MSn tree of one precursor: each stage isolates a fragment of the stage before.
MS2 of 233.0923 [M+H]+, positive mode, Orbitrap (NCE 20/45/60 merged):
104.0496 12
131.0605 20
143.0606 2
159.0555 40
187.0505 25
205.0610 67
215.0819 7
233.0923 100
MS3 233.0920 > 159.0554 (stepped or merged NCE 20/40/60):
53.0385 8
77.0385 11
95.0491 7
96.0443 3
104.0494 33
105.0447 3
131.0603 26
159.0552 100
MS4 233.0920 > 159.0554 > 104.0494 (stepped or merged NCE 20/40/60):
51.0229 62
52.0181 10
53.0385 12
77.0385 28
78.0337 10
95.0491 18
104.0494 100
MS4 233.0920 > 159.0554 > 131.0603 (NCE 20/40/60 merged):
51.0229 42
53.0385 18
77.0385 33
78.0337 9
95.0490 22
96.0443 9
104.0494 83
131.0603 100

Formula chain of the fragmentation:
C12H13N2O3+ -(C3H6O2)-> C9H7N2O+ -(C2HNO)-> C7H6N+
C12H13N2O3+ -(C3H6O2)-> C9H7N2O+ -(CO)-> C8H7N2+
Question: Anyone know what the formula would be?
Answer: C12H12N2O3
Question: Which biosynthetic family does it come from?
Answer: Alkaloids > Nicotinic acid alkaloids
Question: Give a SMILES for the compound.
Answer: CCn1cc(C(=O)O)c(=O)c2ccc(C)nc21
Question: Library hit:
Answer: nalidixic acid
